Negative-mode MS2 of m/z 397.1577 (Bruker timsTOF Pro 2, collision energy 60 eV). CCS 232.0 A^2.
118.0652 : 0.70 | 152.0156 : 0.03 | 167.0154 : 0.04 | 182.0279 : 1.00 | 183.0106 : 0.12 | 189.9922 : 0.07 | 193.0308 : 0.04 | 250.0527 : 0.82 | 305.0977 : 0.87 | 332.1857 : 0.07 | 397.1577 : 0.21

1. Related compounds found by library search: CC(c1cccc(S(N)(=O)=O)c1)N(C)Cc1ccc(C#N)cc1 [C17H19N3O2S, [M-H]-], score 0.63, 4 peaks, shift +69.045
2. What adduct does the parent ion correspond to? [M-H]-
3. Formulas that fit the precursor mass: C10H26F4N8S2 (-2.1 ppm), C22H26N2O3S (-3.6 ppm), C15H26N8OS2 (-5.3 ppm), C18H19FN8O2 (+8.7 ppm), C11H27Cl2F3N8 (-9.6 ppm); 123 CHNOPSFCl formulas within 10 ppm
4. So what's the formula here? C22H26N2O3S
5. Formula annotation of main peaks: 305.0977 C15H17N2O3S-, 250.0527 C12H12NO3S-, 182.0279 C8H8NO2S-
6. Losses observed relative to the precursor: C7H8 (toluene) to 305.0977
7. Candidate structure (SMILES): CC1(C(=O)Nc2ccc3c(c2)S(=O)(=O)CC3)CCN(Cc2ccccc2)CC1
8. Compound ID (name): 1-benzyl-N-(1,1-dioxo-2,3-dihydro-1lambda6-benzothiophen-6-yl)-4-methylpiperidine-4-carboxamide
